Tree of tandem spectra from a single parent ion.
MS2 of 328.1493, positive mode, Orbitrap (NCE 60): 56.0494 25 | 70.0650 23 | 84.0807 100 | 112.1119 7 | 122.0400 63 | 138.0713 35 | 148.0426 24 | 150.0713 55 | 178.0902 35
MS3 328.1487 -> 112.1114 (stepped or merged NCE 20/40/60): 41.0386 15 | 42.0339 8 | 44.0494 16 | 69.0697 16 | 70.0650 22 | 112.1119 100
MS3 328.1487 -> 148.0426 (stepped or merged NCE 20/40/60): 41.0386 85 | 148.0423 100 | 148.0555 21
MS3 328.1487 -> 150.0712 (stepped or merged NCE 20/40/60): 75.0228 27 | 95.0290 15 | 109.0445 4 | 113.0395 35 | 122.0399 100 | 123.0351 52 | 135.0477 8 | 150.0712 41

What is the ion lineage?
C15H23FN3O2S+ -(C10H13FN2)-> C5H10NO2S+
C15H23FN3O2S+ -(C6H14N2O2S)-> C9H9FN+
Ion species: [M+H]+. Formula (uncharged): C15H22FN3O2S. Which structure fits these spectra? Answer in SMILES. O=S(=O)(NCCN1CCN(c2ccc(F)cc2)CC1)C1CC1.
